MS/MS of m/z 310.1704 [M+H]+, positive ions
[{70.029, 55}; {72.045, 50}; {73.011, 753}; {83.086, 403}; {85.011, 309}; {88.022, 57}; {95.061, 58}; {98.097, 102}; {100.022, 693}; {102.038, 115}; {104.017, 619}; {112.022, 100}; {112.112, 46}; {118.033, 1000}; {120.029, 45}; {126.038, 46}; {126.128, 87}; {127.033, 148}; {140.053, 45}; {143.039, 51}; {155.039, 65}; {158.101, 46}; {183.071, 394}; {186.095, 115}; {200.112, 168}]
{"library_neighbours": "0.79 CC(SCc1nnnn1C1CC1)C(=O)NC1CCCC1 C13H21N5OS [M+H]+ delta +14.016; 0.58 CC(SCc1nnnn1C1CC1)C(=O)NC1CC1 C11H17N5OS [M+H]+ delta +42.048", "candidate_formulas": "C14H23N5OS (+2.6 ppm), C11H21F6N3 (-2.7 ppm), C13H28ClN3OS (-3.4 ppm), C11H21F2N5O3 (+6.1 ppm); 21 CHNOPSFCl formulas within 10 ppm", "formula": "C14H23N5OS", "precursor_ion": "C14H24N5OS+", "fragments": "118.033 C4H8NOS+; 100.022 C4H6NS+; 73.011 C3H5S+", "groups": "amide; thioether", "smiles": "C1CCCCC1NC(=O)C(C)SCc1nnnn1C1CC1", "instrument": "Bruker timsTOF Pro 2", "collision_energy": "40 eV", "ccs": "177.8"}
